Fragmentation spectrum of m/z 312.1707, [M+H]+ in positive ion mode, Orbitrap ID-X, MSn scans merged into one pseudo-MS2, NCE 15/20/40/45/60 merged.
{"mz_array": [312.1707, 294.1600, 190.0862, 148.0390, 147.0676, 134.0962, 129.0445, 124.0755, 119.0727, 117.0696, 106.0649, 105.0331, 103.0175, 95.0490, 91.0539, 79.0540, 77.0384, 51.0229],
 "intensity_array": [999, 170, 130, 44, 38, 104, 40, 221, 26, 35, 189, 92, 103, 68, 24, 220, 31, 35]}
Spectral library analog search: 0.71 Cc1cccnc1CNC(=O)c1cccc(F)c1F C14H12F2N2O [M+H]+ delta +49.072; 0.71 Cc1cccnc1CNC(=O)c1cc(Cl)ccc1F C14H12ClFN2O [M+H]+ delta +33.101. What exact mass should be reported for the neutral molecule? 311.1634. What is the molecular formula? C18H21N3O2. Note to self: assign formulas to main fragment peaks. 294.1600 C18H20N3O+, 190.0862 C11H12NO2+, 134.0962 C9H12N+, 106.0649 C7H8N+, 79.0540 C6H7+. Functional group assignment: amide; benzene ring; pyridine. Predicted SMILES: Cc1cc(C)nc(NC(=O)c2ccc(C(=O)NC(C)C)cc2)c1.
